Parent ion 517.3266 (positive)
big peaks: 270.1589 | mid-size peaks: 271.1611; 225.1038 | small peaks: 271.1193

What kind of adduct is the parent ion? [2M+Na]+. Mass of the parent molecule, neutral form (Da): 247.1685. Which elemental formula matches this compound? C14H21N3O. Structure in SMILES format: CN(C)C1(CNC(=O)c2ccccn2)CCCC1. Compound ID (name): N-{[1-(dimethylamino)cyclopentyl]methyl}pyridine-2-carboxamide. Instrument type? Bruker timsTOF Pro 2. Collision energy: 20/40/60 eV combined. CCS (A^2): 243.5.
